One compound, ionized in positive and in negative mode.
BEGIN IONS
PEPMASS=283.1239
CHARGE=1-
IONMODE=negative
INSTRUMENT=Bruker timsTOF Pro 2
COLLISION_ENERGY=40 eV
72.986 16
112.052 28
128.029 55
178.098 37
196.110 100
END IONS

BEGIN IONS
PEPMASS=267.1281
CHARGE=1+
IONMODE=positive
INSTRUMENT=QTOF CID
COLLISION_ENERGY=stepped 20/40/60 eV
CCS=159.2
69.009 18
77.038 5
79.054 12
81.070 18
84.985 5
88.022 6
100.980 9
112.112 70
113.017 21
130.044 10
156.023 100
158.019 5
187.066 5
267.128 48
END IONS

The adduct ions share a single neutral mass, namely 284.1312 from 283.1239 as [M-H]-, 284.1314 from 267.1281 as [M+H-H2O]+.
Question: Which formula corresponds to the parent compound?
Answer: C12H20N4O2S
Question: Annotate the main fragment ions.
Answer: from the [M-H]- precursor, 128.029 C4H6N3S-
Question: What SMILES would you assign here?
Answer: CCc1nnc(NC(=O)N(C)CC2(O)CCCC2)s1
